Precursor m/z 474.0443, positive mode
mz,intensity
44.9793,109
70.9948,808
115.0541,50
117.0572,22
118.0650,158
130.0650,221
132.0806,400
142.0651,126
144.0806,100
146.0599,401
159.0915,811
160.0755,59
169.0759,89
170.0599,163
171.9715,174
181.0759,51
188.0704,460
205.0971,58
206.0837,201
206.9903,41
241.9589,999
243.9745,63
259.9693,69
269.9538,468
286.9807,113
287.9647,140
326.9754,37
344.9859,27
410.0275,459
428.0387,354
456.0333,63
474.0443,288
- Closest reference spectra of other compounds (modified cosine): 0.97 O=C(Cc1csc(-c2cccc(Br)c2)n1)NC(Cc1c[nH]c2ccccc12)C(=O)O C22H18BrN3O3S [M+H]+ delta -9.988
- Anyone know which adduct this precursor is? [M+H]+
- Formula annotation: C22H17Cl2N3O3S
- Identify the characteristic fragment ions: 159.0915 = tryptophan immonium, 130.0650 = indolylmethyl (quinolinium)
- Structure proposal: O=C(Cc1csc(-c2c(Cl)cccc2Cl)n1)NC(Cc1c[nH]c2ccccc12)C(=O)O
- Instrument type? Orbitrap ID-X
- Energy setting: merged NCE 20/30/60
